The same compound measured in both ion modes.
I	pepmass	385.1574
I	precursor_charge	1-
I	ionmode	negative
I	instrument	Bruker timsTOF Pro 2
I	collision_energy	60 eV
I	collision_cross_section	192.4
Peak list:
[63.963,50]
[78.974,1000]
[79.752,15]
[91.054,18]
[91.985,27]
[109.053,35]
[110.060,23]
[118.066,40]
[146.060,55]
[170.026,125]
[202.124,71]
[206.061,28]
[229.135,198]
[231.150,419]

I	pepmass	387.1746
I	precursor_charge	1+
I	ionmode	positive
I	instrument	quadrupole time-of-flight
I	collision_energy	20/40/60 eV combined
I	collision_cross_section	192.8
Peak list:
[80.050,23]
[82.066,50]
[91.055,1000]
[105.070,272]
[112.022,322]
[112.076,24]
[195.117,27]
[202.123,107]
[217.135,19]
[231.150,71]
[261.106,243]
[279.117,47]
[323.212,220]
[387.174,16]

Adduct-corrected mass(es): 386.1647 from 385.1574 as [M-H]-; 386.1673 from 387.1746 as [M+H]+.
Formula: C21H26N2O3S
Fragments: from the [M+H]+ precursor, 261.106 C14H17N2OS+; 202.123 C13H16NO+; 112.022 C5H6NS+; 105.070 C8H9+; 91.055 C7H7+
Smiles: Cc1ccc(CNC(=O)C2CCN(S(=O)(=O)Cc3ccccc3)CC2)cc1
